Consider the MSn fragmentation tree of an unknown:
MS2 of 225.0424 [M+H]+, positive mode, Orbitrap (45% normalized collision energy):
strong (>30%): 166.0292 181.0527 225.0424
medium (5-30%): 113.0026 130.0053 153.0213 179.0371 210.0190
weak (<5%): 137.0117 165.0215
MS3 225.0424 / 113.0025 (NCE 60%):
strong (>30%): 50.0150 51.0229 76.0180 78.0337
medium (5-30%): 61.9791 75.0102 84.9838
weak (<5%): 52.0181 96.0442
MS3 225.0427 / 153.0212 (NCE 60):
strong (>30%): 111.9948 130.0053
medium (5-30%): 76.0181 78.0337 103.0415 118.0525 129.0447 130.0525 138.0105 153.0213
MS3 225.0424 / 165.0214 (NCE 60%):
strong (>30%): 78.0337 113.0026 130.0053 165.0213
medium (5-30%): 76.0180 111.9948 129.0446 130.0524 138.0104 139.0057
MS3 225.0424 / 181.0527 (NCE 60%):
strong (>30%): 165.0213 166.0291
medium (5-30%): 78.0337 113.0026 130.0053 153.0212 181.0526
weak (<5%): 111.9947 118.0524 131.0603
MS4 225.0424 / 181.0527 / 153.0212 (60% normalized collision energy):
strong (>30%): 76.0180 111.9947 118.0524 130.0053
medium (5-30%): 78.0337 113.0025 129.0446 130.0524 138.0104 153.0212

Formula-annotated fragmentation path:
C10H10ClN2O2+, minus C3H4O2 gives C7H6ClN2+
C10H10ClN2O2+, minus C2H4O2 gives C8H6ClN2+
C10H10ClN2O2+, minus CO2 gives C9H10ClN2+, minus C2H4 gives C7H6ClN2+
FORMULA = C10H9ClN2O2
SMILES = CCc1nc2ccc(Cl)cn2c1C(=O)O
